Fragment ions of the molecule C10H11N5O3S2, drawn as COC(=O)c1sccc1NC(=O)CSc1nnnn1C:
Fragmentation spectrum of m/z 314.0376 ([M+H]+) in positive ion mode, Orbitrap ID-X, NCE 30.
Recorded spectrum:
56.013 : 35 C2H2NO+ / 101.017 : 2 / 126.001 : 3 C5H4NOS+ / 151.980 : 2 C6H2NO2S+ / 153.996 : 3 C6H4NO2S+ / 155.957 : 39 / 157.018 : 45 C4H5N4OS+ / 162.055 : 8 / 168.012 : 23 C7H6NO2S+ / 169.973 : 31 C6H4NOS2+ / 170.981 : 3 C6H5NOS2+ / 187.984 : 7 C6H6NO2S2+ / 197.968 : 100 C7H4NO2S2+ / 198.022 : 4 C8H8NO3S+ / 282.012 : 13 C9H8N5O2S2+
